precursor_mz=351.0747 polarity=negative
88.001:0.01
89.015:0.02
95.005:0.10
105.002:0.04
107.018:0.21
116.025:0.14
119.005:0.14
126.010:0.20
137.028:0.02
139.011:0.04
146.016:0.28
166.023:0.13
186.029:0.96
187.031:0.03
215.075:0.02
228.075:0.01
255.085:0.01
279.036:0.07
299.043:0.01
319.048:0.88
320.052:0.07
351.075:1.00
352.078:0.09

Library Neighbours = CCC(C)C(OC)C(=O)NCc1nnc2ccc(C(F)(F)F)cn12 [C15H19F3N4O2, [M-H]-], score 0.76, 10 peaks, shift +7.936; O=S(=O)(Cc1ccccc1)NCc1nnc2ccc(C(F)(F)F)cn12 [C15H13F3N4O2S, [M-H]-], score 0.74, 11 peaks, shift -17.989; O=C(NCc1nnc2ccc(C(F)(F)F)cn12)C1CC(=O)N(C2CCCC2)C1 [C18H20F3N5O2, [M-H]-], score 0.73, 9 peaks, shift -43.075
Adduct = [M-H]-
Neutral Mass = 352.0817
Formula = C12H15F3N4O3S
Neutral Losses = CH4O (methanol) to 319.048
Smiles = COC(C)CS(=O)(=O)NCc1nnc2ccc(C(F)(F)F)cn12
Instrument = Bruker timsTOF Pro 2
Collision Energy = 20/40/60 eV combined
Ccs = 172.3
